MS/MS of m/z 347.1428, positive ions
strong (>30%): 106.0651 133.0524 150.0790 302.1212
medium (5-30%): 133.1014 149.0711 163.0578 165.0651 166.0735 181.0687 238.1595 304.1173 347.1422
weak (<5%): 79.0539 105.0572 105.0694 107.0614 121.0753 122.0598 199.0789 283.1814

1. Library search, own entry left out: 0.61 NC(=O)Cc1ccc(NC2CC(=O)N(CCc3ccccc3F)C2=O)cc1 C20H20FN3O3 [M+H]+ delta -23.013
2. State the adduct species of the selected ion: [M+H]+
3. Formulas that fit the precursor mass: C13H25F2O6P (-0.5 ppm), C18H22N2O3S (+1.2 ppm), C15H23FN2O4S (-2.1 ppm), C18H19FN2O4 (+7.6 ppm), C11H23FN2O9 (-9.3 ppm); 78 CHNOPSFCl formulas within 10 ppm
4. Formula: C18H22N2O3S
5. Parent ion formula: C18H23N2O3S+
6. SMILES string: CCc1cccc(CC)c1S(=O)(=O)Nc1ccc(CC(N)=O)cc1
7. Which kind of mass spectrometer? Bruker timsTOF Pro 2
8. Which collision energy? 20 eV
9. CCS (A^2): 192.8
